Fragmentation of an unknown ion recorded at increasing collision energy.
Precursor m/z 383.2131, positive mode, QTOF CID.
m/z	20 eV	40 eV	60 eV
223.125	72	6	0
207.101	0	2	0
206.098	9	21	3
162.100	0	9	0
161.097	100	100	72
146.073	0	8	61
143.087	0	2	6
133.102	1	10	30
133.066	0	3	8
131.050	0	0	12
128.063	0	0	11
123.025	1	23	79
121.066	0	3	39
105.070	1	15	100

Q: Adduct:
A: [M+H]+
Q: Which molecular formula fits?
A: C23H27FN2O2
Q: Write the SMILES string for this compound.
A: C1(NC2CCN(C(=O)c3ccccc3F)CC2)CCCOc2cc(C)ccc21
Q: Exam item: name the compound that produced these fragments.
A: 1-(2-fluorobenzoyl)-N-(8-methyl-2,3,4,5-tetrahydro-1-benzoxepin-5-yl)piperidin-4-amine
